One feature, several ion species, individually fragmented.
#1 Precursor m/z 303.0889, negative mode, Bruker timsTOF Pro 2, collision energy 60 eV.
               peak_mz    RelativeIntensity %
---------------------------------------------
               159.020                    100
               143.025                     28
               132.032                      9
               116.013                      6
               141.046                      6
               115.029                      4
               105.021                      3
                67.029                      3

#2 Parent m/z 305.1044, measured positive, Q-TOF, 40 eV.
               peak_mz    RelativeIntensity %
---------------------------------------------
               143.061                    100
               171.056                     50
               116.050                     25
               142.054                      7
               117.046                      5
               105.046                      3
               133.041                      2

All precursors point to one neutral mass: 304.0962 from 303.0889 as [M-H]-; 304.0971 from 305.1044 as [M+H]+.
What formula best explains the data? C17H12N4O2. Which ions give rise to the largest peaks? from the [M-H]- precursor, 159.020 C8H3N2O2-; 143.025 C8H3N2O-; 141.046 C9H5N2-; 132.032 C7H4N2O-; 116.013 C7H2NO-. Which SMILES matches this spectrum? N#Cc1ccc(O)c(NC(=O)c2cccc(-n3cccn3)c2)c1.
